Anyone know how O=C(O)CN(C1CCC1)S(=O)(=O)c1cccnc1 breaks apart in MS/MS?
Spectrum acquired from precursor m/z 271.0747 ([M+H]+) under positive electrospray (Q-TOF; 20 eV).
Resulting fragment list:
strong (>30%): 128.0713 217.0284 271.0755
medium (5-30%): 144.0121 171.0235
weak (<5%): 82.0658
CCS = 157.9
